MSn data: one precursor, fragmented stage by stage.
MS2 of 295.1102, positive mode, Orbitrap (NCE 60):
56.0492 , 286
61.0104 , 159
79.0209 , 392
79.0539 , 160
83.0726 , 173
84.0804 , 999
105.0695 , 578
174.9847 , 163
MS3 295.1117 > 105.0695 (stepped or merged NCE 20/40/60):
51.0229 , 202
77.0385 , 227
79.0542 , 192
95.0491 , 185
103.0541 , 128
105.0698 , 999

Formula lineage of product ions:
C14H19N2O3S+ -(C6H10N2O3S)-> C8H9+
1. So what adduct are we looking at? [M+H-H2O]+
2. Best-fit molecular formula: C14H20N2O4S
3. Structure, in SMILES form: O=C(O)c1cccc(CCNS(=O)(=O)N2CCCCC2)c1
